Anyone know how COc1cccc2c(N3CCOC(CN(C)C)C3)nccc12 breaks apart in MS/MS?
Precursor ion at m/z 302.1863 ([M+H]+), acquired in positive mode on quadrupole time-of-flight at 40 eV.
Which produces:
strong [above 30% of base peak]:
186.079 [C11H10N2O+]	201.103 [C12H13N2O+]	257.129 [C15H17N2O2+]
medium [5-30%]:
130.065 [C9H8N+]	145.053 [C9H7NO+]	158.084 [C10H10N2+]	170.084 [C11H10N2+]	182.084 [C12H10N2+]	185.071 [C11H9N2O+]	198.079 [C12H10N2O+]	199.087 [C12H11N2O+]	211.088 [C13H11N2O+]	213.103 [C13H13N2O+]	242.106 [C14H14N2O2+]	243.113 [C14H15N2O2+]
weak [below 5%]:
102.092 [C5H12NO+]	169.077 [C11H9N2+]	212.095 [C13H12N2O+]	229.096 [C13H13N2O2+]	245.128 [C14H17N2O2+]
Ion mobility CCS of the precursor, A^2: 168.7
